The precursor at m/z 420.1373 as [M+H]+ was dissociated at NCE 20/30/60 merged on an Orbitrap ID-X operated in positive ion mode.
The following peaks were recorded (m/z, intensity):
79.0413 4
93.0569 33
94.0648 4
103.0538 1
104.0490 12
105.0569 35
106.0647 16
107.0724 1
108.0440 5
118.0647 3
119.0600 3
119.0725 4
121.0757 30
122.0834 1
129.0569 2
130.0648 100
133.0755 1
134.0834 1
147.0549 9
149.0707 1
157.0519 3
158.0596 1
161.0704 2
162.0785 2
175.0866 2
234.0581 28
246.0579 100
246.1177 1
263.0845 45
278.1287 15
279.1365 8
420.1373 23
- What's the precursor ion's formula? C23H22N3O3S+
- Base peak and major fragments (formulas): 263.0845 C13H15N2O2S+, 246.0579 C13H12NO2S+, 130.0648 C9H8N+
- Peak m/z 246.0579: C13H12NO2S+
- If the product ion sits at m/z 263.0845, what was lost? C10H7NO
- What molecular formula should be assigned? C23H21N3O3S
- Output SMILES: O=C(Cc1c[nH]c2ccccc12)NCC(c1cccnc1)S(=O)(=O)c1ccccc1
